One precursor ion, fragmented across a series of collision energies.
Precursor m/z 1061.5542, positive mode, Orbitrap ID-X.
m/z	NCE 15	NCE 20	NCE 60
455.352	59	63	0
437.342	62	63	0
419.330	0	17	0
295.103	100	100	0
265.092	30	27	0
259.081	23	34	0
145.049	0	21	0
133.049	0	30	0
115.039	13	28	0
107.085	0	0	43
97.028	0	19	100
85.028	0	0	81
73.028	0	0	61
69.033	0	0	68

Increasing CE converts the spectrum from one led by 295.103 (C11H19O9+) to one led by 97.028 (C5H5O2+).
ADDUCT	[M+H]+
FRAGMENTS	455.352 C30H47O3+, 437.342 C30H45O2+, 419.330 C30H43O+, 295.103 C11H19O9+, 265.092 C10H17O8+, 259.081 C11H15O7+, 145.049 C6H9O4+, 133.049 C5H9O4+
FORMULA	C52H84O22
NAME	Ardisiacrispin A
SMILES	CC1(C=O)CCC23COC4(CCC5C6(C)CCC(OC7OCC(OC8OC(CO)C(O)C(O)C8OC8OCC(O)C(O)C8O)C(O)C7OC7OC(CO)C(O)C(O)C7O)C(C)(C)C6CCC5(C)C4(C)CC2O)C3C1
